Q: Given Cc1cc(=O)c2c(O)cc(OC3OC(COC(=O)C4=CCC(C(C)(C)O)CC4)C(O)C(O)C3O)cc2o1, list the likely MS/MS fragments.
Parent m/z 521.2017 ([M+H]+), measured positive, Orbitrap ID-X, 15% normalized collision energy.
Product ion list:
149.096;36 <C10H13O+>,167.107;13 <C10H15O2+>,193.050;100 <C10H9O4+>,293.139;6 <C16H21O5+>,311.149;28 <C16H23O6+>,503.191;39 <C26H31O10+>
